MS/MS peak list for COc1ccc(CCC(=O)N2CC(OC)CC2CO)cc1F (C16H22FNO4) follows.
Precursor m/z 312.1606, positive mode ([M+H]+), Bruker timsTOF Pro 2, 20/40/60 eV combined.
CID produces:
ABUNDANT, 30-100%: 132.1024 [C6H14NO2+]; 139.0562 [C8H8FO+]; 312.1611 [C16H23FNO4+] | LESS ABUNDANT, 5-30%: 82.0656 [C5H8N+]; 100.0762 [C5H10NO+]; 114.0920 [C6H12NO+] | LOW ABUNDANCE, 0-5%: 77.0391 [C6H5+]; 105.0342; 294.1504 [C16H21FNO3+]
